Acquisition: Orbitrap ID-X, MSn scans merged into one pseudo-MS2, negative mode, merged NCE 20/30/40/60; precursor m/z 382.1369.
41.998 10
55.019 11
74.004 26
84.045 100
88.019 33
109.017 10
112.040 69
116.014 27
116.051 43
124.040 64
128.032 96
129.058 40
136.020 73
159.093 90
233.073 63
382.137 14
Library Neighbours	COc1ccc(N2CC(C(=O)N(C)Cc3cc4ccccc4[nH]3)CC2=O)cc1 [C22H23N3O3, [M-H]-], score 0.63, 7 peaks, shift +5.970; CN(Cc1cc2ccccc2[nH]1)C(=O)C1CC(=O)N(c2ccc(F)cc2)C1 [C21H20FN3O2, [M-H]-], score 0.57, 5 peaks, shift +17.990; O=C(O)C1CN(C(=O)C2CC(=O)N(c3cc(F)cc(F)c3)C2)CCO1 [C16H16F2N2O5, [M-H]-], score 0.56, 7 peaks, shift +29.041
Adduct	[M-H]-
Neutral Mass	383.1445
Candidate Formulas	C21H19F2N3O2 (-0.9 ppm), C15H27ClFN3O3S (-1.0 ppm), C14H16F3N9O (+3.1 ppm), C10H21F4N5O6 (+3.6 ppm); 49 CHNOPSFCl formulas within 5 ppm
Formula	C21H19F2N3O2
Fragments	159.093 C10H11N2-; 128.032 C6H4F2N-; 84.045 C4H6NO-
Groups	amide; lactam; benzene ring; indole; aryl fluoride
Smiles	CN(Cc1cc2ccccc2[nH]1)C(=O)C1CC(=O)N(c2c(F)cccc2F)C1
